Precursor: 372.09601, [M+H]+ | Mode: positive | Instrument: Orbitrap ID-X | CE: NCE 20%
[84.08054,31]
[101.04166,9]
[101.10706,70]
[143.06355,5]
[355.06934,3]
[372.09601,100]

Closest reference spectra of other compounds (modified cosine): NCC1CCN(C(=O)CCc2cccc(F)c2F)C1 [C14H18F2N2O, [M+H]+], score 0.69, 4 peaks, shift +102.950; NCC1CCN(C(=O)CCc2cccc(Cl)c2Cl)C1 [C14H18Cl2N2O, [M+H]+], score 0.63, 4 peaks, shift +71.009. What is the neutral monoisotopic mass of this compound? 371.0891. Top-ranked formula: C14H15F6N3S. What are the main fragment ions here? 143.06355 C6H11N2S+; 101.10706 C5H13N2+; 84.08054 C5H10N+. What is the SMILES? FC(F)(F)c1cc(NC(=S)NCC2CCCN2)cc(C(F)(F)F)c1.
